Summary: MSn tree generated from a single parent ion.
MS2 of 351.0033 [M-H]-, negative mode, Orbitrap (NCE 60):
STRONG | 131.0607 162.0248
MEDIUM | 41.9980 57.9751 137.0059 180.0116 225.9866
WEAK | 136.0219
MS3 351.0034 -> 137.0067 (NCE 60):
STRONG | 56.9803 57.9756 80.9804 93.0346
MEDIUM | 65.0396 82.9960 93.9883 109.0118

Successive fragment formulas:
C15H12ClN2O2S2- -(C8H7ClN2OS)-> C7H5OS-
{"formula": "C15H13ClN2O2S2", "smiles": "Cc1ccc2c(c1)NC(SCc1ccccc1Cl)=NS2(=O)=O"}
